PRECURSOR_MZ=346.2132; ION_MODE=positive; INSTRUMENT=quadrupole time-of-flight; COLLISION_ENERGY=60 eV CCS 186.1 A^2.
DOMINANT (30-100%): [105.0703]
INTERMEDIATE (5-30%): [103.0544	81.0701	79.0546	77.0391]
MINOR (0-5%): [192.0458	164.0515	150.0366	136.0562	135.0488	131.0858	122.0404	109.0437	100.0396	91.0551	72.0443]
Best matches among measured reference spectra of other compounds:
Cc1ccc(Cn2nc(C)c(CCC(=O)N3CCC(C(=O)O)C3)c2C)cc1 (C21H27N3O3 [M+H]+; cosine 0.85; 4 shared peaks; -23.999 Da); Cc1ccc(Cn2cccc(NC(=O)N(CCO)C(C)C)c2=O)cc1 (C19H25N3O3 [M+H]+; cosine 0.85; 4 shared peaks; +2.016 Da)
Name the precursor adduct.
[M+H]+
Determine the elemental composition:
C19H27N3O3
Fragment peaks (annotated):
105.0703 C8H9+, 79.0546 C6H7+, 77.0391 C6H5+
What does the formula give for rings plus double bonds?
8
Resolved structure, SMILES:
CC(=O)NCC(=O)NCC(=O)NCC1(c2cccc(C)c2)CCCC1
Best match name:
2-acetamido-N-[({[1-(3-methylphenyl)cyclopentyl]methyl}carbamoyl)methyl]acetamide
